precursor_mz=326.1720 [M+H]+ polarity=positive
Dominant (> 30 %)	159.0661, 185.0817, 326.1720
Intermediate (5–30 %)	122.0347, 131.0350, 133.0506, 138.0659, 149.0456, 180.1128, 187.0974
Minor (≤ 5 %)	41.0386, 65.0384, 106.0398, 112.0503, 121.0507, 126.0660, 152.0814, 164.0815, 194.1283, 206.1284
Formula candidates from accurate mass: C16H19N7O (-1.2 ppm), C21H21F2N (+1.6 ppm), C18H22F3NO (-1.9 ppm), C14H29FNO2PS (+2.0 ppm); 16 CHNOPSFCl formulas within 5 ppm. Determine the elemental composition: C16H19N7O. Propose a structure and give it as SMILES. Cn1nc(C2CCN(c3nccc(C#N)n3)CC2)n(C2CC2)c1=O. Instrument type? Orbitrap ID-X. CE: NCE 20/30/60 merged.
